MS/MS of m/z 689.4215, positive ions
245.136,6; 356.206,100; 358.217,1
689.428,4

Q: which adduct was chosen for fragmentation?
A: [2M+Na]+
Q: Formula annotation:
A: C17H27N5O2
Q: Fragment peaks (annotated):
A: 356.206 C17H27N5NaO2+
Q: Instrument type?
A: Bruker timsTOF Pro 2
Q: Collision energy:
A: stepped 20/40/60 eV
Q: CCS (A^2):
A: 255.8
